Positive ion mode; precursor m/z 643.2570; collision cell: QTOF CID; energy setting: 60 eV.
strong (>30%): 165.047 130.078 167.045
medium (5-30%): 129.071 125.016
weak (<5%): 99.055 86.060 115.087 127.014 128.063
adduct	[2M+H]+
formula	C16H20ClN3O2
groups	lactam; urea; benzene ring; aryl chloride
smiles	O=C1CCN(C(=O)NC(c2ccc(Cl)cc2)C2CC2)CCN1
